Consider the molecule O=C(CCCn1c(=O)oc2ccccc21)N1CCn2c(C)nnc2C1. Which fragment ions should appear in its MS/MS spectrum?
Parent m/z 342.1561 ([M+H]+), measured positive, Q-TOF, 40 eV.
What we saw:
77.039, 0.03
96.056, 0.09
117.057, 0.02
132.045, 0.02
136.040, 0.13
138.090, 0.03
139.098, 1.00
148.040, 0.49
160.076, 0.22
176.071, 0.48
204.067, 0.07
207.124, 0.03
342.157, 0.18
CCS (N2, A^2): 173.4
